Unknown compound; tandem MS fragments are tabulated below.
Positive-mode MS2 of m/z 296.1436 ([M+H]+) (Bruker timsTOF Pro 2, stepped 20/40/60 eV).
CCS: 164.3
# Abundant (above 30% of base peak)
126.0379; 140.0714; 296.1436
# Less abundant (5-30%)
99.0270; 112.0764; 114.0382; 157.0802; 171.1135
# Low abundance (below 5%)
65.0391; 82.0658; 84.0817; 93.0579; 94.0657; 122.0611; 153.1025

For [M+H]+ the neutral molecule weighs 296.1436 - 1.0073 = 295.1363.
Entry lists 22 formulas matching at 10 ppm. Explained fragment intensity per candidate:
C11H22FN3O3S -0.9 ppm, 99%
C12H26NO3PS -2.6 ppm, 90%
C14H21N3O2S +3.0 ppm, 100%
C11H19F2N3O4 +6.6 ppm, 62%
Parsimony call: C14H21N3O2S (+3.0 ppm, RDBE 6) beats C11H22FN3O3S, which covers the fragments equally but needs more heteroatom kinds.
Explaining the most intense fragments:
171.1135 C8H15N2O2+, loss of C6H7NS
157.0802 C7H13N2S+, loss of C7H9NO2
140.0714 C7H10NO2+, loss of C7H12N2S
126.0379 C6H8NS+, loss of C8H14N2O2
114.0382 C5H8NS+, loss of C9H14N2O2
112.0764 C6H10NO+, loss of C8H12N2OS
84.0817 C5H10N+, loss of C9H12N2O2S; tetrahydropyridinium (piperidine type)
Q: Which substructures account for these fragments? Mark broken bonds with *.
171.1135 *N(C)C(=O)C1CCN(C)C(=O)C1
157.0802 *N(C)Cc1ncc(CC)s1
140.0714 *C(=O)C1CCN(C)C(=O)C1
126.0379 *Cc1ncc(CC)s1
The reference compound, CCc1cnc(CN(C)C(=O)C2CCN(C)C(=O)C2)s1, has the formula C14H21N3O2S.
